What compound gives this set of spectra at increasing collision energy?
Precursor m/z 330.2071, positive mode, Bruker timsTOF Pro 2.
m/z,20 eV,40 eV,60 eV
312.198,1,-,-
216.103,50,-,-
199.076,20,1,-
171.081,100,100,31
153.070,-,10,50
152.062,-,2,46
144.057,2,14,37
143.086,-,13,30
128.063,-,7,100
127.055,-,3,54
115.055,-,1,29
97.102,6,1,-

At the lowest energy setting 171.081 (C12H11O+) is the base peak; at the highest, 128.063 (C10H8+) is.
Question: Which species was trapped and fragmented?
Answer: [M+H]+
Question: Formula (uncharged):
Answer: C20H27NO3
Question: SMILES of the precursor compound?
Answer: CCC(CC)(CCO)NC(=O)C(C)Oc1cccc2ccccc12
